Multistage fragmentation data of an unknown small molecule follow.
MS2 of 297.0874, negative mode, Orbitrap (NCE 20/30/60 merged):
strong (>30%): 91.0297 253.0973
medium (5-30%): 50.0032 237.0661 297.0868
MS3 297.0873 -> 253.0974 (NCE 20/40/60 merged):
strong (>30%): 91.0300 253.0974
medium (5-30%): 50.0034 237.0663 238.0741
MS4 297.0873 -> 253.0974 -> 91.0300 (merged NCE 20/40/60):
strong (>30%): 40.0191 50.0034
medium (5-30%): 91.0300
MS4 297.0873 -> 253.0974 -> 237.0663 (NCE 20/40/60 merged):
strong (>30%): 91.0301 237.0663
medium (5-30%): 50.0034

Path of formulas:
C16H13N2O4- -(CO2)-> C15H13N2O2- -(CH4)-> C14H9N2O2-
ADDUCT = [M-H]-
FORMULA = C16H14N2O4
SMILES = CC(C)c1ccc2oc3nc(N)c(C(=O)O)cc3c(=O)c2c1
NAME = amlexanox
